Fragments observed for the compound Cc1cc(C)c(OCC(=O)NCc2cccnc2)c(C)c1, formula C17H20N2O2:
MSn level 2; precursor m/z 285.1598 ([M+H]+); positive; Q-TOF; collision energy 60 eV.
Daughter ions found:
78.034 3 C5H4N+
80.050 46 C5H6N+
91.054 3 C7H7+
92.050 12 C6H6N+
93.058 42 C6H7N+
105.045 2 C6H5N2+
106.066 3
107.061 100 C6H7N2+
120.045 21 C7H6NO+
149.071 2 C8H9N2O+
Ion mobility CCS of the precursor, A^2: 175.6
